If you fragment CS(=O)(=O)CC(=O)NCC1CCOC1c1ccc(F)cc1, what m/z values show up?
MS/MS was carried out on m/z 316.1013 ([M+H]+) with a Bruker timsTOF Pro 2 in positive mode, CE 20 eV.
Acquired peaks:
- [179.088, 16] (C11H12FO+)
- [178.103, 6] (C11H13FN+)
- [161.077, 100] (C11H10F+)
- [150.023, 16] (C4H8NO3S+)
- [146.054, 6] (C10H7F+)
- [138.023, 6] (C3H8NO3S+)
- [135.061, 5] (C9H8F+)
CCS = 172.3
